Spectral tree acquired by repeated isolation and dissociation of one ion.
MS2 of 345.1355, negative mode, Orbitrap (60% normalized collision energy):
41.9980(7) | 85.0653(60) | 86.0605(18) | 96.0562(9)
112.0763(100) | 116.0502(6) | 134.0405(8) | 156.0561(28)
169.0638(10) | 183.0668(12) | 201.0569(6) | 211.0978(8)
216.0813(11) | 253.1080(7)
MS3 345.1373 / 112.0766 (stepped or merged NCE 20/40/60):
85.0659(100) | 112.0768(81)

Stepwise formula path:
C17H18FN4O3-, minus C11H8FN3O2 gives C6H10NO-
Adduct	[M-H]-
Formula	C17H19FN4O3
Smiles	CC(C)(C(=O)O)C(=O)N1CCn2c(Cc3ccccc3F)nnc2C1
Name	3-{3-[(2-fluorophenyl)methyl]-5H,6H,7H,8H-[1,2,4]triazolo[4,3-a]pyrazin-7-yl}-2,2-dimethyl-3-oxopropanoic acid
